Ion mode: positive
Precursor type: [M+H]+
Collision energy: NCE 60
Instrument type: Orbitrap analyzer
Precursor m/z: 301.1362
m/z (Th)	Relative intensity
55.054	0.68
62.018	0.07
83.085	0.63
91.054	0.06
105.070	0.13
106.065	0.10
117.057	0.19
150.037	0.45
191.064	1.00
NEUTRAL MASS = 300.1296
FRAGMENTS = 191.064 C10H11N2S+, 117.057 C8H7N+, 106.065 C7H8N+, 83.085 C6H11+, 55.054 C4H7+
FORMULA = C17H20N2OS
RDBE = 9
GROUPS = amide, benzene ring, thiazole
SMILES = Cc1nc(-c2cccc(NC(=O)C3CCCCC3)c2)cs1
NAME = N-[3-(2-methyl-1,3-thiazol-4-yl)phenyl]cyclohexanecarboxamide
